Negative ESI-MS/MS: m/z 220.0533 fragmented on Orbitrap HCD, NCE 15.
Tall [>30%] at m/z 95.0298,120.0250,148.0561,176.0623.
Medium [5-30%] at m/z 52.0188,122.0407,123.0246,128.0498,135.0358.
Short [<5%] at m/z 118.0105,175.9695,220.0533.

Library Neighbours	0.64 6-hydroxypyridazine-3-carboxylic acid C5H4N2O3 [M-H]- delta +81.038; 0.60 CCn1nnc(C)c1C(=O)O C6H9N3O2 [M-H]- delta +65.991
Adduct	[M-H]-
Formula	C10H8FN3O2
Smiles	O=C(O)c1cn(Cc2cccc(F)c2)nn1
